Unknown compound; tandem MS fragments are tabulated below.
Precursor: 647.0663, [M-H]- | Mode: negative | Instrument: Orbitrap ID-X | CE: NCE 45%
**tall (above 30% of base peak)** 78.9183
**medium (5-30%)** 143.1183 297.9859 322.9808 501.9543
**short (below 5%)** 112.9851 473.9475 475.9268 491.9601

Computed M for [M-H]-: 647.0663 + 1.0073 = 648.0736
Allowing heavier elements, C31H30Br2N4O2 fits at 0.0 ppm (RDBE 18).
Explaining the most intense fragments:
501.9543 C24H14Br2N3-, loss of C7H15NO2
491.9601 C24H16Br2NO-, loss of C7H13N3O
297.9859 C15H9BrNO-, loss of C16H20BrN3O
78.9183 Br-, loss of C31H29BrN4O2; bromide
Likely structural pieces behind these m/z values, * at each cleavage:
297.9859 *c1c(-c2ccccc2)c2cc(Br)ccc2[nH]c1=O
The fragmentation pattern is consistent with O=C(CCN(CC)CC)N1N=C(c2c(-c3ccccc3)c3cc(Br)ccc3[nH]c2=O)CC1c1ccc(Br)cc1, formula C31H30Br2N4O2.
No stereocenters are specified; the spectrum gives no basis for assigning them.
